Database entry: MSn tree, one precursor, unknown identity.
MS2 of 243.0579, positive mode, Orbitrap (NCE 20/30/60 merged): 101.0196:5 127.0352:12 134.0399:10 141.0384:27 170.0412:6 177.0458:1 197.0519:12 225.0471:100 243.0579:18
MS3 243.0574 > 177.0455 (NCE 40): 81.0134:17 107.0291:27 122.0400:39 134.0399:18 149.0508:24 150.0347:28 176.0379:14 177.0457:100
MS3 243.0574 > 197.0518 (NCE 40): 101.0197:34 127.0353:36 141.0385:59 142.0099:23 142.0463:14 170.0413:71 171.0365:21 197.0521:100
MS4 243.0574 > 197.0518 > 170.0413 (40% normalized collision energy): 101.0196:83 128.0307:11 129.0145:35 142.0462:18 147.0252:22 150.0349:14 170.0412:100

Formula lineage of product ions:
C10H9F2N2O3+ -(CH3FO2)-> C9H6FN2O+
C10H9F2N2O3+ -(CH2O2)-> C9H7F2N2O+ -(CHN)-> C8H6F2NO+
adduct: [M+H]+
formula: C10H8F2N2O3
smiles: O=C(O)c1cc(N2CCNC2=O)c(F)cc1F
name: 2,4-difluoro-5-(2-oxoimidazolidin-1-yl)benzoic acid
